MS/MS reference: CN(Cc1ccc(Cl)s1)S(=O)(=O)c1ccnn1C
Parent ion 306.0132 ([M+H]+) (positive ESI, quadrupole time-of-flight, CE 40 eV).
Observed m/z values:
ProductMz	Relative intensity
130.9720	100
82.0531	13
145.0065	9
97.0402	6
174.0327	5
117.0219	5
81.0453	5
83.0606	5
147.0226	4
125.0298	3
124.0223	3
78.9413	2
